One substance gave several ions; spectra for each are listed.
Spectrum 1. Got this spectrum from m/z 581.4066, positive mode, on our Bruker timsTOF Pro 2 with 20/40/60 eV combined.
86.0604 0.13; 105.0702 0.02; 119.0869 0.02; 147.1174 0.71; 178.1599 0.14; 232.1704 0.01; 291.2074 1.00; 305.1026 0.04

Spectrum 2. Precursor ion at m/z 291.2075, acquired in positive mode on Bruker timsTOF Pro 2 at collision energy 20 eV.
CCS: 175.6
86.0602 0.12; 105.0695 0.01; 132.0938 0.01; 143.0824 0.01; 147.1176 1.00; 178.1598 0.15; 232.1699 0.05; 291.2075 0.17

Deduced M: 290.1997 from 581.4066 as [2M+H]+, 290.2002 from 291.2075 as [M+H]+.
Question: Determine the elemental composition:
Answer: C17H26N2O2
Question: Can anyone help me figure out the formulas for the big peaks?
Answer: from the [2M+H]+ precursor, 291.2074 C17H27N2O2+, 178.1599 C12H20N+, 147.1174 C11H15+, 86.0604 C4H8NO+
Question: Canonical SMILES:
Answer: c1(C(C)(C)C)ccc(CN(C)C(=O)C2COCCN2)cc1
